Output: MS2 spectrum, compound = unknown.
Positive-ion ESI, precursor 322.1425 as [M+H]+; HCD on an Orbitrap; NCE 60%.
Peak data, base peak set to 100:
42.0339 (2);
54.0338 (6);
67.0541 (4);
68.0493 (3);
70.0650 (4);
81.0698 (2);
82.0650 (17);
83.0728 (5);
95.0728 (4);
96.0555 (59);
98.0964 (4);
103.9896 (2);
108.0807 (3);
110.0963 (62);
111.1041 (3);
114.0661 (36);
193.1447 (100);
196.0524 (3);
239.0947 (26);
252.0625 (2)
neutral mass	321.1356
formula	C15H20ClN5O
groups	tertiary amine, pyridine, piperidine, aryl chloride
name	3-chloro-4-({1-[(1-methyl-1H-1,2,4-triazol-5-yl)methyl]piperidin-4-yl}methoxy)pyridine
smiles	Cn1ncnc1CN1CCC(COc2ccncc2Cl)CC1
